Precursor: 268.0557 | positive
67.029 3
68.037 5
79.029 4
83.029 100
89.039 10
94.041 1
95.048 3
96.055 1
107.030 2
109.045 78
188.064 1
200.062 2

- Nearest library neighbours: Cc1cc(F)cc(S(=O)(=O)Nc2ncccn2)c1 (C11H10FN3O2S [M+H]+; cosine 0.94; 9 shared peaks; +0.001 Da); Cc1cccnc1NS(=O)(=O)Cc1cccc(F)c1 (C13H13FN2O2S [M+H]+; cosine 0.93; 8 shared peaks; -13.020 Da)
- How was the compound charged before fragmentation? [M+H]+
- Candidate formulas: C5H9F4N3O5 (+2.2 ppm), C11H10FN3O2S (+2.4 ppm), C8H14NO7P (-8.9 ppm); 33 CHNOPSFCl formulas within 10 ppm
- Molecular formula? C11H10FN3O2S
- Major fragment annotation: 109.045 C7H6F+, 89.039 C7H5+, 79.029 C4H3N2+
- Which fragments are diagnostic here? 109.045 = fluorobenzyl
- 2D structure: c1(C)c(F)cccc1S(=O)(=O)Nc1ncccn1
- MS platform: Bruker timsTOF Pro 2
- Which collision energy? 60 eV
- CCS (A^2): 153.1
